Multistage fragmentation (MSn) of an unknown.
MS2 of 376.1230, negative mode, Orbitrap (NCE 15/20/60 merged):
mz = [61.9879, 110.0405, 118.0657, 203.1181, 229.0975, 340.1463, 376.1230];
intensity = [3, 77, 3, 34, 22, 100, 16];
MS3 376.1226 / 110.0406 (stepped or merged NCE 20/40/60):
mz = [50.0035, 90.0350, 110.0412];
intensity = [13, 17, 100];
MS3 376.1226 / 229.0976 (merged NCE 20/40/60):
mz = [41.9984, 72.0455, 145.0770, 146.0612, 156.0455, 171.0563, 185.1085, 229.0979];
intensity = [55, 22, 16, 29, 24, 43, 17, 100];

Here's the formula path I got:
C19H20ClFN3O2-, minus C13H15ClN2O2 gives C6H5FN-
C19H20ClFN3O2-, minus C6H7ClFN gives C13H13N2O2-
1. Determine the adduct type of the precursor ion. [M+Cl]-
2. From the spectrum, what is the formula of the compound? C19H20FN3O2
3. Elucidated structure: CCC(=O)N1CCc2ccc(NC(=O)Nc3ccccc3F)cc2C1
